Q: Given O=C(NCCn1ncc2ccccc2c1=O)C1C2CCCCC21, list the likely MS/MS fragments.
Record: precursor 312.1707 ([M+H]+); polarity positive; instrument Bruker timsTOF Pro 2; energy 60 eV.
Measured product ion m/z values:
ms2 = {67.055: 41, 77.039: 63, 79.055: 79, 81.034: 48, 81.071: 21, 93.071: 31, 95.086: 89, 104.050: 35, 123.081: 22, 132.045: 66, 147.056: 41, 173.071: 100}
